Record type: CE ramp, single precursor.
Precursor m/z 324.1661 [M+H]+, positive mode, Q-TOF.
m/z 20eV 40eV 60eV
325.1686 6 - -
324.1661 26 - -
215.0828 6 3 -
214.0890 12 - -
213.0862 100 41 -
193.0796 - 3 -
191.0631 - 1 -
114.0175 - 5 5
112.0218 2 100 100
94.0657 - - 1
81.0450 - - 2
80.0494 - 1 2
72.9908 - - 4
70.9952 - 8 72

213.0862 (C10H14FN2S+) dominates at low energy and 112.0218 (C5H6NS+) at high energy.
{"fragments": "213.0862 C10H14FN2S+, 112.0218 C5H6NS+", "formula": "C15H22FN5S", "smiles": "Cc1nc(CN2CC(F)CC2CN(C)Cc2cc[nH]n2)cs1"}
